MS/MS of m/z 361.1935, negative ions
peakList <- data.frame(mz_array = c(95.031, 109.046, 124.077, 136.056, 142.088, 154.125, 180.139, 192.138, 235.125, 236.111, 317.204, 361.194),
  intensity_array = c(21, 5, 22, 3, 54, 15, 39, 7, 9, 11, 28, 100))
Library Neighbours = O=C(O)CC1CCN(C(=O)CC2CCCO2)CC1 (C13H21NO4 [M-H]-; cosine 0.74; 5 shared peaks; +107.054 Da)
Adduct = [M-H]-
Formula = C20H27FN2O3
Fragments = 317.204 C19H26FN2O-, 180.139 C11H18NO-, 142.088 C7H12NO2-, 124.077 C7H10NO-, 95.031 C6H4F-
Smiles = O=C(O)C1CCC(NC(=O)C2CCCN(Cc3cccc(F)c3)C2)CC1
Instrument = Bruker timsTOF Pro 2
Collision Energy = 40 eV
Ccs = 188.1
